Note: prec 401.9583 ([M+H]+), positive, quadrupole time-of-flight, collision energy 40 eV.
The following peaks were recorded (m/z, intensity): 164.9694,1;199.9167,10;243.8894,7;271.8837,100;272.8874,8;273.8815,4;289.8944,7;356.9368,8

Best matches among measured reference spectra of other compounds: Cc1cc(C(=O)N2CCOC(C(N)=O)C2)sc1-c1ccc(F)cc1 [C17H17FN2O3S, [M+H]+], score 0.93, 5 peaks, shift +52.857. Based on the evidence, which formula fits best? C13H12BrN3O3S2. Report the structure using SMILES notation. NC(=O)C1CN(C(=O)c2csc(-c3cc(Br)cs3)n2)CCO1.
